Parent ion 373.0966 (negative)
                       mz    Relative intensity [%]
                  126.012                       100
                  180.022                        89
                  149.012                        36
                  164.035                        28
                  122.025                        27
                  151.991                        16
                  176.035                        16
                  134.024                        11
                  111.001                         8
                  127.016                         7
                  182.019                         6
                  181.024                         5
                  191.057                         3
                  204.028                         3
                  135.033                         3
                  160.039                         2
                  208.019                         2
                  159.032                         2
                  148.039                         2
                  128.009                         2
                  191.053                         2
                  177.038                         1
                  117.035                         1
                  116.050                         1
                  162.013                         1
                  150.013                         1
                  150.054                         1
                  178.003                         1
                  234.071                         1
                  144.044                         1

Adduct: [M-H]-
Formula: C19H19ClN2O4
Fragments: 180.022 C9H7ClNO-; 164.035 C8H6NO3-; 126.012 C6H5ClN-
Smiles: COc1ccc(N2CC(C(=O)Nc3ccc(Cl)cc3)CC2=O)c(OC)c1
Instrument: Bruker timsTOF Pro 2
Collision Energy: 60 eV
Ccs: 195.3
